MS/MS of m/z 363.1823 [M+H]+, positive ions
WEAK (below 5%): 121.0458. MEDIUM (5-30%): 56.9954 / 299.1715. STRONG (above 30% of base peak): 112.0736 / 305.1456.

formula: C21H22N4O2
smiles: CC(=O)N1CCCC(C(=O)Nc2cccc(-c3nc4ccccc4[nH]3)c2)C1
instrument: Bruker timsTOF Pro 2
collision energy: 40 eV
ccs: 260.6
